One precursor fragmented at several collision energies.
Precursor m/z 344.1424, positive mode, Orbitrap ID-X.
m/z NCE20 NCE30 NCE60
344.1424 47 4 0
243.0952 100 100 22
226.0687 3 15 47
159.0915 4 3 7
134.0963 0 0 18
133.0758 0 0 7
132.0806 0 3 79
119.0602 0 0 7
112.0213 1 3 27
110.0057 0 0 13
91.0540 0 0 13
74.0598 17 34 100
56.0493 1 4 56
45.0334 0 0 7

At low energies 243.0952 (C14H15N2S+) dominates the spectrum; 74.0598 (C3H8NO+) does so at high energies.
Adduct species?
[M+H]+
Formula:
C18H21N3O2S
Assigned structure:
Cc1ccc(C2=NN(C(=O)CNCCO)C(c3cccs3)C2)cc1
